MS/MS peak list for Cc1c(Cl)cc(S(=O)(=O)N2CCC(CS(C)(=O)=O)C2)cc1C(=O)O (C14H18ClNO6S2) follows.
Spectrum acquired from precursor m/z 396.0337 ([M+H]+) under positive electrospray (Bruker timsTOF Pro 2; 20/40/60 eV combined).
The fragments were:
{"mz": [396.034, 378.024, 216.972, 169.005, 153.011, 141.010, 125.016, 113.016, 99.000, 89.039, 84.081, 77.039], "intensity": [12, 100, 15, 26, 48, 5, 15, 11, 5, 10, 6, 8]}
Ion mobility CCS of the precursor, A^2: 182.7
